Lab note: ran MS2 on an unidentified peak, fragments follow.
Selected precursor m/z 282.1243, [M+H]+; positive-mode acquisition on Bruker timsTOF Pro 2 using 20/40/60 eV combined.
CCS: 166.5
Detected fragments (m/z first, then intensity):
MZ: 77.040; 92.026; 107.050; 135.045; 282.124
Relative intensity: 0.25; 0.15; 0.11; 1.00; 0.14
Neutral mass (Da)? 281.1164. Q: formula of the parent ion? C16H16N3O2+. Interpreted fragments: 107.050 C7H7O+; 77.040 C6H5+. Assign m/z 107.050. C7H7O+. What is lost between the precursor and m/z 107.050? C9H9N3O. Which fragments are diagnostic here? 77.040 = phenyl. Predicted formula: C16H15N3O2. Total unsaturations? 11. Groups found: methoxy, benzene ring, pyridine. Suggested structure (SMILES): n1c(-c2ncccc2CC)noc1-c1ccc(OC)cc1.
